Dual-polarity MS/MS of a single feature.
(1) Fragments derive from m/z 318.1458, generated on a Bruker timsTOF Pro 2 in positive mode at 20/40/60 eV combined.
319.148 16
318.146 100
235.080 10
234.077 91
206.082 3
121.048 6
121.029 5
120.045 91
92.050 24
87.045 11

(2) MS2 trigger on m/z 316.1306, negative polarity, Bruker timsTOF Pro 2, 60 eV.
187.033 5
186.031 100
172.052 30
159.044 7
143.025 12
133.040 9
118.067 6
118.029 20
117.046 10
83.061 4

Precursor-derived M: 317.1385 from 318.1458 as [M+H]+; 317.1379 from 316.1306 as [M-H]-.
MolecularFormula: C16H19N3O4. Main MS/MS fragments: from the [M+H]+ precursor, 120.045 C7H6NO+, 92.050 C6H6N+, 87.045 C4H7O2+. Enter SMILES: c1cc(-c2nc(C(C)C)no2)ccc1NC(=O)C1COCCO1. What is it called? N-{4-[3-(propan-2-yl)-1,2,4-oxadiazol-5-yl]phenyl}-1,4-dioxane-2-carboxamide.
